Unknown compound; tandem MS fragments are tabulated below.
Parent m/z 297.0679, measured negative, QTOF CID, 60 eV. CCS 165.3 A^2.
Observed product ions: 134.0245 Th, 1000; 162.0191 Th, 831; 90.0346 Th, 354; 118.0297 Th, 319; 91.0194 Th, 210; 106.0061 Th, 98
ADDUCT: [M-H]-
FORMULA: C16H11FN2O3
SMILES: N#Cc1cc(COc2cccc3c2NC(=O)CO3)ccc1F
NAME: 2-fluoro-5-{[(3-oxo-3,4-dihydro-2H-1,4-benzoxazin-5-yl)oxy]methyl}benzonitrile
